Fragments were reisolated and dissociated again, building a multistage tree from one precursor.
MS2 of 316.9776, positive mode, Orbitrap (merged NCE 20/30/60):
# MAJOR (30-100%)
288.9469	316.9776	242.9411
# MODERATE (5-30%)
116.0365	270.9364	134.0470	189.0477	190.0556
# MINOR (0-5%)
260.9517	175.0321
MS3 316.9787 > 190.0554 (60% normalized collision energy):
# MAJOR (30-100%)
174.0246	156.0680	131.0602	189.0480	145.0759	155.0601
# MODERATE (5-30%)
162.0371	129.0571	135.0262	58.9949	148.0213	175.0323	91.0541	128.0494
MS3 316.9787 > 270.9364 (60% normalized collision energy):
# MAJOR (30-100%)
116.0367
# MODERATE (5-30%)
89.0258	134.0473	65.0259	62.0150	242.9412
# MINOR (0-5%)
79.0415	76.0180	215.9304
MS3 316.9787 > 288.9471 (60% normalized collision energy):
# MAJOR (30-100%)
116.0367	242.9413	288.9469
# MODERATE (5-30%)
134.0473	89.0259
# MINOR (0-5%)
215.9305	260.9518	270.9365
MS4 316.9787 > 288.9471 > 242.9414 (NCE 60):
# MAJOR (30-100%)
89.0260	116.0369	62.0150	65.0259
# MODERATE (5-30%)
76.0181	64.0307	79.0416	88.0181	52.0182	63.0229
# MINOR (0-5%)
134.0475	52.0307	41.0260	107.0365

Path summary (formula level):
C10H10IN2O2+ -(C2H6O)-> C8H4IN2O+
C10H10IN2O2+ -(C2H4)-> C8H6IN2O2+ -(CH2O2)-> C7H4IN2+
Question: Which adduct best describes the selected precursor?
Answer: [M+H]+
Question: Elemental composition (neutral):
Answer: C10H9IN2O2
Question: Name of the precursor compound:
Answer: ethyl 3-iodoimidazo[1,2-a]pyridine-8-carboxylate
Question: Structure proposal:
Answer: CCOC(=O)c1cccn2c(I)cnc12
